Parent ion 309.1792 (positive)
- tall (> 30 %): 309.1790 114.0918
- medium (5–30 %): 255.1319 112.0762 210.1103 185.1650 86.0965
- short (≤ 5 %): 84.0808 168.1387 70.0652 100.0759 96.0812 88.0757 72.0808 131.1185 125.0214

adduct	[M+H]+
formula	C14H23F3N2O2
fragments	255.1319 C10H18F3N2O2+, 210.1103 C9H15F3NO+, 185.1650 C10H21N2O+, 114.0918 C6H12NO+, 112.0762 C6H10NO+
diagnostic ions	100.0759 = methylene-morpholinium
smiles	CN1CCOC(CN(CC2CC2)C(=O)CCC(F)(F)F)C1
instrument	Bruker timsTOF Pro 2
collision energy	20/40/60 eV combined
ccs	169.8
